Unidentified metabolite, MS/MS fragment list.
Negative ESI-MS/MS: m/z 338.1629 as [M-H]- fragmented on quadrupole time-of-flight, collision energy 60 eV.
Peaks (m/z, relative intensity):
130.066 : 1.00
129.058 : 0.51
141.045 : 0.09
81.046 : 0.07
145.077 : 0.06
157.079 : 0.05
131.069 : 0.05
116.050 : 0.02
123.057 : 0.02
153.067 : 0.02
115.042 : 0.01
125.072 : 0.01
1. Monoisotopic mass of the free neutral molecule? 339.1695
2. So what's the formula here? C18H21N5O2
3. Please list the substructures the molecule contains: amide; tertiary amine; benzene ring; indole; pyrrolidine
4. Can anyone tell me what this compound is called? N-{1-[(1H-indol-7-yl)methyl]-3-(3-methyl-1,2,4-oxadiazol-5-yl)pyrrolidin-3-yl}acetamide
5. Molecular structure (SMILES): CC(=O)NC1(c2nc(C)no2)CCN(Cc2cccc3cc[nH]c23)C1
